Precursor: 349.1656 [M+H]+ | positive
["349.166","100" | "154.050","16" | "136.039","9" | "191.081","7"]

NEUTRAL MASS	348.1586
FORMULA	C20H20N4O2
FRAGMENTS	191.081 C10H11N2O2+, 136.039 C7H6NO2+
SMILES	Cn1cccc(C(=O)N2CC(n3c(C4CC4)nc4ccccc43)C2)c1=O
INSTRUMENT	Orbitrap ID-X
COLLISION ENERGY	NCE 20%
